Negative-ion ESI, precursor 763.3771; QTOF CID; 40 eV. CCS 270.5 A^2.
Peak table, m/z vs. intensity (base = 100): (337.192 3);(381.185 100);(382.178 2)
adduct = [2M-H]-
neutral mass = 382.1926
formula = C19H30N2O4S
rdbe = 6
